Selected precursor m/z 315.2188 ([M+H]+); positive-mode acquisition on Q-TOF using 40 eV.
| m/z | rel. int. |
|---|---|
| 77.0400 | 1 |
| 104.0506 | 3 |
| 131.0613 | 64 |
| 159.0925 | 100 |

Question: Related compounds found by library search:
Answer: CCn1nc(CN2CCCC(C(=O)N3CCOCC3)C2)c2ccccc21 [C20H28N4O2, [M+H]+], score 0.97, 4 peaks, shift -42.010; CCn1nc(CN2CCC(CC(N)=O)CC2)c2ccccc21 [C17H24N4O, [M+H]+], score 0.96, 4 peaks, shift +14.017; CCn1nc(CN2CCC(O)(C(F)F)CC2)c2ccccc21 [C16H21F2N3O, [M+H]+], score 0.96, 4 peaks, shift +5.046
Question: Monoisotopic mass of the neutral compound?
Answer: 314.2107
Question: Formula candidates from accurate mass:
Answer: C10H28ClFN8 (+1.8 ppm), C18H26N4O (+2.7 ppm), C8H27FN10S (-3.1 ppm); 13 CHNOPSFCl formulas within 10 ppm
Question: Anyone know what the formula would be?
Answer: C18H26N4O
Question: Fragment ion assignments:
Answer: 159.0925 C10H11N2+; 131.0613 C8H7N2+
Question: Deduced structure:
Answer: CCn1nc(CN2CCC(CC(=O)NC)CC2)c2ccccc21
Question: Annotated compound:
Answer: 2-{1-[(1-ethyl-1H-indazol-3-yl)methyl]piperidin-4-yl}-N-methylacetamide
